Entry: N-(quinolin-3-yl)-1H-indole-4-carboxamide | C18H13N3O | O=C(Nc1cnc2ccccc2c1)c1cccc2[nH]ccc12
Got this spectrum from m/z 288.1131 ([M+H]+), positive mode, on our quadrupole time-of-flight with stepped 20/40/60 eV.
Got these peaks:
LARGE (above 30% of base peak): 116.0498 [C8H6N+]	144.0450 [C9H6NO+]	288.1138 [C18H14N3O+] | MEDIUM (5-30%): 89.0386	118.0652 [C8H8N+]	145.0767 [C9H9N2+]	146.0596 [C9H8NO+]	171.0562 [C10H7N2O+] | SMALL (below 5%): 91.0543	128.0499 [C9H6N+]
